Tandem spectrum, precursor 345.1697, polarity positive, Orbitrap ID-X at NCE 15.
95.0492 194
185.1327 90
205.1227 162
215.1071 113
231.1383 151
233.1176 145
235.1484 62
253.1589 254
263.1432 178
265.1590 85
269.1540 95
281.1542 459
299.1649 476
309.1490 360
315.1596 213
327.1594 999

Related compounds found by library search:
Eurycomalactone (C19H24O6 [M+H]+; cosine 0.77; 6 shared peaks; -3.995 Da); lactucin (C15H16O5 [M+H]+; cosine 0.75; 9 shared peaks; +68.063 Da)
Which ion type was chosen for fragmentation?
[M+H-H2O]+
Which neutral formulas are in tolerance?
C20H26O6 (+0.1 ppm), C15H26F4O5 (+3.7 ppm), C13H24ClFN8O (-4.3 ppm); 35 CHNOPSFCl formulas within 5 ppm
Deduce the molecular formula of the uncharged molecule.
C20H26O6
Peak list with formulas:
327.1594 C20H23O4+; 309.1490 C20H21O3+; 299.1649 C19H23O3+; 281.1542 C19H21O2+; 253.1589 C18H21O+
What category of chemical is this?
Terpene lactones
How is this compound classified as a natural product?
Terpenoids > Diterpenoids
Output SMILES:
CC1CC(O)C2(CO)C(CO)=CCCC2C12CC(c1ccoc1)OC2=O
Dominant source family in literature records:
Lamiaceae
